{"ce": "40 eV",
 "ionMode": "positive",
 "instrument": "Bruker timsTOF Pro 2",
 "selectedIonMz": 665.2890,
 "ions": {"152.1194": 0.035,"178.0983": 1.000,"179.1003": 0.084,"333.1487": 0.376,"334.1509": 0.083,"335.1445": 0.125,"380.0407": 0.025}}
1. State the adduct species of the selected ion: [2M+H]+
2. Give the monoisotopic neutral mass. 332.1404
3. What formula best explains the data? C17H21ClN4O
4. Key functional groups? urea, benzene ring, piperidine, pyrazole, aryl chloride
5. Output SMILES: Cc1ccc(Cl)cc1CNC(=O)N1CCC(c2ccn[nH]2)CC1
